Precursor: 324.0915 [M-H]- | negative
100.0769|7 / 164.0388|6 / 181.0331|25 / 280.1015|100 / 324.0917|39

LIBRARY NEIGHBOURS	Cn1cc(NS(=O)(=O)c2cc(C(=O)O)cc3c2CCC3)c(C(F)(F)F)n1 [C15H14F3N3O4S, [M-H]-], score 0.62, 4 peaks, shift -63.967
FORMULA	C15H19NO5S
SMILES	O=S(=O)(NC(C(=O)O)C1CCCO1)C1CC1c1ccccc1
NAME	rac-2-(oxolan-2-yl)-2-[(1R,2S)-2-phenylcyclopropanesulfonamido]acetic acid
INSTRUMENT	Bruker timsTOF Pro 2
COLLISION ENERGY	20 eV
CCS	174.4
